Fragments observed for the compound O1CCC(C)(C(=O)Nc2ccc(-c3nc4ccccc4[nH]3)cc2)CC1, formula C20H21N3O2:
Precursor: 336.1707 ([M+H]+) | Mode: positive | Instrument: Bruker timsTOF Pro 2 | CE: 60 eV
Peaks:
strong (>30%): 92.0498 [C6H6N+] 182.0844 209.0954 210.1034 [C13H12N3+] 211.0907
medium (5-30%): 181.0771 193.0769 [C13H9N2+] 208.0890 [C13H10N3+] 222.1032 [C14H12N3+] 236.0827 [C14H10N3O+] 247.1215 290.1295 [C18H16N3O+]
CCS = 192.4
